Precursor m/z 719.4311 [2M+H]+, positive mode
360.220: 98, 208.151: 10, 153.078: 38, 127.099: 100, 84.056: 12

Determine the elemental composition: C19H26FN5O
Top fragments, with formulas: 127.099 C5H11N4+; 84.056 C3H6N3+
Structure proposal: c1nnc(C(C)NC(=O)NCC2(c3cccc(F)c3)CCCCC2)n1C
Instrument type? Bruker timsTOF Pro 2
Collision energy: 40 eV
CCS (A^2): 259.5
